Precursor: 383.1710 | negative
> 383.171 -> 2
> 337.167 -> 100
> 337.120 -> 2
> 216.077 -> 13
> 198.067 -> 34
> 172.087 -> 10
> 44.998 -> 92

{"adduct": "[M+HCOO]-", "neutral_mass": "338.1743", "candidate_formulas": "C13H27ClN4O4 (+2.1 ppm), C17H21F3N4 (+2.9 ppm), C19H30OS2 (-3.0 ppm), C9H20F2N10O2 (-3.2 ppm), C19H22N4O2 (-4.4 ppm); 21 CHNOPSFCl formulas within 5 ppm", "formula": "C19H22N4O2", "precursor_ion": "C20H23N4O4-", "smiles": "Cn1c(=O)c2ccnn2c2ccc(C(=O)NC3CCCCCC3)cc21", "name": "N-CYCLOHEPTYL-5-METHYL-4-OXO-4H,5H-PYRAZOLO[1,5-A]QUINOXALINE-7-CARBOXAMIDE", "instrument": "Orbitrap ID-X, MSn scans merged into one pseudo-MS2", "collision_energy": "stepped or merged NCE 15/20/40/60"}
